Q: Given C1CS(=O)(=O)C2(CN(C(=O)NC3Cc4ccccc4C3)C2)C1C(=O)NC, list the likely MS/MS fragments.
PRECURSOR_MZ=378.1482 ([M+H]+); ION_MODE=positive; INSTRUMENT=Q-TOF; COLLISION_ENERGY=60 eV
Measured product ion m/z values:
80.0500 0.18 [C5H6N+]
82.0652 0.07 [C5H8N+]
94.0659 0.40 [C6H8N+]
95.0736 0.08 [C6H9N+]
108.0451 1.00 [C6H6NO+]
108.0814 0.11 [C7H10N+]
115.0550 0.12 [C9H7+]
117.0704 0.18 [C9H9+]
122.0609 0.54 [C7H8NO+]
123.0684 0.25 [C7H9NO+]
136.0755 0.20 [C8H10NO+]
139.0877 0.13 [C7H11N2O+]
CCS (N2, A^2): 189.7
